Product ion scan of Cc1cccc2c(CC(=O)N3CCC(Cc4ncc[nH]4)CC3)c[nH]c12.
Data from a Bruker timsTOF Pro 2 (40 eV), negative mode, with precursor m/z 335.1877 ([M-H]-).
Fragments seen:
                  m/e    Relative intensity            Annotation
              164.119                 1.000              C9H14N3-
              142.066                 0.176               C10H8N-
              170.061                 0.065              C11H8NO-
              162.103                 0.030              C9H12N3-
CCS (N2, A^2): 174.4
